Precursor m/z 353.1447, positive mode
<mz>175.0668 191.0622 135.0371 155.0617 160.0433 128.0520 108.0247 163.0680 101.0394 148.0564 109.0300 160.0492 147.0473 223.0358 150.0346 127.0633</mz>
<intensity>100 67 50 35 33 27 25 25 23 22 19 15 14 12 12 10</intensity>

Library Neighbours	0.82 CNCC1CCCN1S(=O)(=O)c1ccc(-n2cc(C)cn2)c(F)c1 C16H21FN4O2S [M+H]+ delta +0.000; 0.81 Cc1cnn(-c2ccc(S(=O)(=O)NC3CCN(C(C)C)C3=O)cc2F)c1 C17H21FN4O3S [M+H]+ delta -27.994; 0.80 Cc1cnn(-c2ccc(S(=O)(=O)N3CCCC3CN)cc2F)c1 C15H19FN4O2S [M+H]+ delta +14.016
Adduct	[M+H]+
Neutral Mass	352.1369
Formula	C16H21FN4O2S
Smiles	CNC1CCN(S(=O)(=O)c2ccc(-n3cc(C)cn3)c(F)c2)CC1
Instrument	Bruker timsTOF Pro 2
Collision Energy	60 eV
Ccs	184.4
